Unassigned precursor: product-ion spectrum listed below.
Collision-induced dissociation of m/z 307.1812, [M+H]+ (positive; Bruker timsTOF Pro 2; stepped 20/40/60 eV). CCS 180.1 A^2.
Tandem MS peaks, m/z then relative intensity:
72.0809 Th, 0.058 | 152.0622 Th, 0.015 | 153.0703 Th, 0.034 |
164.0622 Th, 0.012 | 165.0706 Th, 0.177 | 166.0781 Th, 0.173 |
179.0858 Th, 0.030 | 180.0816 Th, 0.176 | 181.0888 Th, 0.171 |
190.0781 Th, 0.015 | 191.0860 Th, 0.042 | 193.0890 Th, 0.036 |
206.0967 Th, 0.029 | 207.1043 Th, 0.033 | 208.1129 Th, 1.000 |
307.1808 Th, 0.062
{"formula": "C20H22N2O", "smiles": "CC(Nc1ccc2c(c1)Cc1ccccc1-2)C(=O)N1CCCC1"}
